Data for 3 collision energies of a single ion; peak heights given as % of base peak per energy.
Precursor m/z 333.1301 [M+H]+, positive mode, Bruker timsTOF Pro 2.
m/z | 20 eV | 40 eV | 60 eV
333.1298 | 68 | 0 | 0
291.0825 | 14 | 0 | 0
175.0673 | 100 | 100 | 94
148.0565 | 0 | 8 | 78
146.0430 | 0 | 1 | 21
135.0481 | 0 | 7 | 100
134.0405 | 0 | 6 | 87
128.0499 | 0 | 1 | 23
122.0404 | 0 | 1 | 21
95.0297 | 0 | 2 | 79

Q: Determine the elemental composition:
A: C15H17FN6S
Q: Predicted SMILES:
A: CC(C)n1c(N)nnc1SCc1ccn(-c2cccc(F)c2)n1
